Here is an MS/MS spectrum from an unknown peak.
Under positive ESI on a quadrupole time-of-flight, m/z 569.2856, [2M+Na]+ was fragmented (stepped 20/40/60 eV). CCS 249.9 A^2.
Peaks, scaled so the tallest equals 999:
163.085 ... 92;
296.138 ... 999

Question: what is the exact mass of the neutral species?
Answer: 273.1477
Question: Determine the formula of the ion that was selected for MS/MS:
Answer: C30H38N6NaO4+
Question: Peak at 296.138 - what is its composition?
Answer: C15H19N3NaO2+
Question: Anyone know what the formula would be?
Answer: C15H19N3O2
Question: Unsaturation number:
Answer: 8
Question: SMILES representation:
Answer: CCC(CC)C(=O)Nc1nonc1-c1ccc(C)cc1
Question: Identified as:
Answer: 2-ethyl-N-[4-(4-methylphenyl)-1,2,5-oxadiazol-3-yl]butanamide
